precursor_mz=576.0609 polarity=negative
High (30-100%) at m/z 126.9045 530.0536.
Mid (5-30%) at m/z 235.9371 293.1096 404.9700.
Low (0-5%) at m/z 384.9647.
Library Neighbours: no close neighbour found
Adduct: [M+HCOO]-
Formula: C21H21F3IN3O2
Fragments: 530.0536 C21H20F3IN3O2-, 235.9371 C6H4FIN-, 126.9045 I-
Smiles: O=C(c1ccc(F)c(F)c1Nc1ccc(I)cc1F)N1CC(O)(C2CCCCN2)C1
Name: Cobimetinib
Instrument: Orbitrap ID-X
Collision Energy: merged NCE 15/20/60
